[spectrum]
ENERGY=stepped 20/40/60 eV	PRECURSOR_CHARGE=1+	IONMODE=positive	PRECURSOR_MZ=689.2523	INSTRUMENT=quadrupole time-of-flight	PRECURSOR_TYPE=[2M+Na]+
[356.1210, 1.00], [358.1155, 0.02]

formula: C17H20FN3OS
precursor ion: C34H40F2N6NaO2S2+
